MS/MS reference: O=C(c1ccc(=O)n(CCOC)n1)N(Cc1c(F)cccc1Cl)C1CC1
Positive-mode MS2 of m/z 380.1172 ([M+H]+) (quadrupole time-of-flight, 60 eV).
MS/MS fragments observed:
mz:83.0294 ab:2
mz:107.0294 ab:12 C7H4F+
mz:108.0371 ab:7 C7H5F+
mz:116.9907 ab:3
mz:143.0062 ab:100 C7H5ClF+
Ion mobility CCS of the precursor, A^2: 184.6
